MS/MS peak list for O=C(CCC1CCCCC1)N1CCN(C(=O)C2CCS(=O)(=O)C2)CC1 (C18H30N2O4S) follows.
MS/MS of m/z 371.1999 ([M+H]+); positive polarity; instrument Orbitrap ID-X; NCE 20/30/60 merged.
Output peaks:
55.0540	9
67.0539	11
69.0695	8
79.0539	29
85.0103	4
87.0913	33
91.0538	2
93.0695	31
95.0851	6
121.1010	72
129.0001	8
139.1116	5
147.0107	3
190.0532	2
233.0956	100
371.1999	13
